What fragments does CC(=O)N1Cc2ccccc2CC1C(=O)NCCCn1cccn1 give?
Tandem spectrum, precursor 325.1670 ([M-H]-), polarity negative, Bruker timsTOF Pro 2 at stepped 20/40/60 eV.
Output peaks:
m/z 67.031 (9) = C3H3N2-, 115.055 (5) = C9H7-, 130.064 (3), 132.082 (7) = C9H10N-, 156.082 (9) = C11H10N-, 158.061 (4) = C10H8NO-, 283.157 (100) = C16H19N4O-, 325.167 (28) = C18H21N4O2-
Ion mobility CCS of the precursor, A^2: 177.8
